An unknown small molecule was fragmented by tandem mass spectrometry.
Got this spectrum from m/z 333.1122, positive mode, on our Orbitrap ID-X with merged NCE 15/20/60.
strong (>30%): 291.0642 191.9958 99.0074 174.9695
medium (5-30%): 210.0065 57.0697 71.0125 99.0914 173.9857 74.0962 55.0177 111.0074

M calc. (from [M+H]+): 333.1122 - 1.0073 = 332.1049 Da
The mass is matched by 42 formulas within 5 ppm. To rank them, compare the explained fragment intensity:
C13H20N2O6S +2.2 ppm, 100%
C11H22F2N2O3S2 +2.8 ppm, 100%
C15H17N4O3P +3.3 ppm, 86%
Equal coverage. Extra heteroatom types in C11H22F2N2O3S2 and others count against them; C13H20N2O6S stands (+2.2 ppm, RDBE 5).
Interpretation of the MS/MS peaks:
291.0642 C10H15N2O6S+, loss of propene (C3H6)
191.9958 C5H6NO5S+, loss of C8H15NO
174.9695 C5H3O5S+, loss of C8H18N2O
173.9857 C5H4NO4S+, loss of C8H17NO2
99.0914 C5H11N2+, loss of C8H10O6S
71.0125 C3H3O2+, loss of C10H18N2O4S
57.0697 C4H9+, loss of C9H12N2O6S; butyl cation
The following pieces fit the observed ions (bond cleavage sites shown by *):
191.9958 *NS(=O)(=O)c1ccc(C(=O)O*)o1
174.9695 *OC(=O)c1ccc(S(*)(=O)=O)o1
57.0697 *CCCC
Best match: CCCCNC(=O)NS(=O)(=O)c1ccc(C(=O)OC(C)C)o1 [C13H20N2O6S]
